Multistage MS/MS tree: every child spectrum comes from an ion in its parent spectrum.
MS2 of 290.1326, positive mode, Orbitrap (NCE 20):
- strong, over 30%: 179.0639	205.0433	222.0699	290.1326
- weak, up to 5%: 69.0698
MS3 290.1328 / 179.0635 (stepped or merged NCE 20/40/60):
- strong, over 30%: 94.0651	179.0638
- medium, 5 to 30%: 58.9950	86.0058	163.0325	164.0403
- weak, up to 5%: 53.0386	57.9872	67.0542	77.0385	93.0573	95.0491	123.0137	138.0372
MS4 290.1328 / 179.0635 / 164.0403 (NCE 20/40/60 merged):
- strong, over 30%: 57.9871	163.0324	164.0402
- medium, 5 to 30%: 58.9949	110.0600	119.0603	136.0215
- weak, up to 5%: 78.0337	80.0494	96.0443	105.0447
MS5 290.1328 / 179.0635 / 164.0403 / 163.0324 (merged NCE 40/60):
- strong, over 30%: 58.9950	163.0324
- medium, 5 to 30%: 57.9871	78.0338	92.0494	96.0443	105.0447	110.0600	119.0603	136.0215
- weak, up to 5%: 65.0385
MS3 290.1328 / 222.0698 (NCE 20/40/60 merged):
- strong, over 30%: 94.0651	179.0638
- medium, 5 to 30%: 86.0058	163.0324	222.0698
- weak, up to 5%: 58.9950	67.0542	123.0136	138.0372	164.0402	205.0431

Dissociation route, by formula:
C15H20N3OS+, minus C6H9NO gives C9H11N2S+, minus CH3 gives C8H8N2S+, minus H gives C8H7N2S+
C15H20N3OS+, minus C5H8 gives C10H12N3OS+
1. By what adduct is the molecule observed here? [M+H]+
2. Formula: C15H19N3OS
3. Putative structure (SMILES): c1(C(=O)NC2(C)CCC2)cc(C)n(-c2nccs2)c1C
